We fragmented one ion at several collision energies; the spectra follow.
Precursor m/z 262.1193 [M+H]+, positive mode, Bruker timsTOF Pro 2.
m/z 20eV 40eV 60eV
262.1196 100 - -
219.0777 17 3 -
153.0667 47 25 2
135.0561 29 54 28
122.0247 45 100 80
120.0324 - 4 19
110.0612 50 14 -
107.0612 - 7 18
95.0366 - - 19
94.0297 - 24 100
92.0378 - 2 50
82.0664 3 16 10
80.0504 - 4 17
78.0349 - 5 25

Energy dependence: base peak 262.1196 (C13H16N3O3+) at low CE -> 94.0297 (C5H4NO+) at high CE.
Write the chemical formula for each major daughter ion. 153.0667 C7H9N2O2+, 135.0561 C7H7N2O+, 122.0247 C6H4NO2+, 120.0324 C6H4N2O+, 110.0612 C6H8NO+, 107.0612 C6H7N2+, 94.0297 C5H4NO+, 92.0378 C5H4N2+
Give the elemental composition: C13H15N3O3
Inferred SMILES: Cc1noc(C)c1CN(C)C(=O)c1ccc(O)nc1
